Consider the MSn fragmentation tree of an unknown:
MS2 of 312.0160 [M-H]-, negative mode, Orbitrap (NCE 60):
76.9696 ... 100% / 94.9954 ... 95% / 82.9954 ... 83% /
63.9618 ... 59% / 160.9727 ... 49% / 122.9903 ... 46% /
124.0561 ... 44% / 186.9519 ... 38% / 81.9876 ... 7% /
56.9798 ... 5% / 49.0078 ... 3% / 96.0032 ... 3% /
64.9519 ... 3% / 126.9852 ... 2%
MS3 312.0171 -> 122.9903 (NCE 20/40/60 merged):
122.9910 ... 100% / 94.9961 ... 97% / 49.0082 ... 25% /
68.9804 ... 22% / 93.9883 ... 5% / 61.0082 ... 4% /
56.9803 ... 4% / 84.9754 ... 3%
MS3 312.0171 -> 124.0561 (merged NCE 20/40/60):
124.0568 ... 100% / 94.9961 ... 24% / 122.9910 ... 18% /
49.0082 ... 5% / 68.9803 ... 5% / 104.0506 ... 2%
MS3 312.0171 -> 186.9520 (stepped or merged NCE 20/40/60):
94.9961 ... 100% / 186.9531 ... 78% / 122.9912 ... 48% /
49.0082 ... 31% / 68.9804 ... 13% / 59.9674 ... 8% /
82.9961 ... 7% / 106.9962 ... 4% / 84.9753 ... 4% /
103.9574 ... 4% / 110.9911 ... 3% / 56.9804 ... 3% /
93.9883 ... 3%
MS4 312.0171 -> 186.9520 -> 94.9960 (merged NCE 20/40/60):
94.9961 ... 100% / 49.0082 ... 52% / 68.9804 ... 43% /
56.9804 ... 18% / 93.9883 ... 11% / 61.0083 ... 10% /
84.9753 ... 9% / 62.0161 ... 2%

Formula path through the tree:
C13H11FNO3S2- -(C6H4O3S2)-> C7H7FN-
C13H11FNO3S2- -(C7H8FN)-> C6H3O3S2-
Elemental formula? C13H12FNO3S2. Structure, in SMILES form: Cc1ccc(F)cc1NC(=O)CS(=O)(=O)c1cccs1.
